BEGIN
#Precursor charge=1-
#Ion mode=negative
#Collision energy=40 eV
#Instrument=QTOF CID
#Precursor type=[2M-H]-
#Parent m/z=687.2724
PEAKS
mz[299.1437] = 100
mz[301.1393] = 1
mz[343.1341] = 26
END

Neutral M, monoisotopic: 344.1406. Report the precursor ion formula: C30H47N4O10S2-. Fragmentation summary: 299.1437 C14H23N2O3S-. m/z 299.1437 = C14H23N2O3S-. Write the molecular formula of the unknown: C15H24N2O5S. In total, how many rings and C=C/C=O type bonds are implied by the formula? 5. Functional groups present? carboxylic acid, amide, sulfonamide, pyrrolidine. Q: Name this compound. 2-{[(1-methanesulfonylpyrrolidin-3-yl)methyl]carbamoyl}spiro[3.3]heptane-2-carboxylic acid. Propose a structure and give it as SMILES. CS(=O)(=O)N1CCC(CNC(=O)C2(C(=O)O)CC3(CCC3)C2)C1.
